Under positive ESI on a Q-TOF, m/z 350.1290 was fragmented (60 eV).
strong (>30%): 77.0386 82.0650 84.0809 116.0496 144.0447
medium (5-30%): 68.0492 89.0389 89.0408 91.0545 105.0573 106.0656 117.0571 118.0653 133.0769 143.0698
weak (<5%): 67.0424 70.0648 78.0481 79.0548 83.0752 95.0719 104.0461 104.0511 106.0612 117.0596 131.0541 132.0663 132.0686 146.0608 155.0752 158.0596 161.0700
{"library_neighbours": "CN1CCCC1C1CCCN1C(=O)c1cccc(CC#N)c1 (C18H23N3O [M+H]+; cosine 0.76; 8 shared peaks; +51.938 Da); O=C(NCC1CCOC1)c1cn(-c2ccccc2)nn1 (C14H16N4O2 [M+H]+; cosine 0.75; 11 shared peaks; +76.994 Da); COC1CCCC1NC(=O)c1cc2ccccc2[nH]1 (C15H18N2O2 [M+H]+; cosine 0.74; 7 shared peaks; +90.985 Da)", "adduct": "[M+H]+", "formula": "C15H19N5O3S", "smiles": "CS(=O)(=O)N1CCC(NC(=O)c2cn(-c3ccccc3)nn2)CC1"}
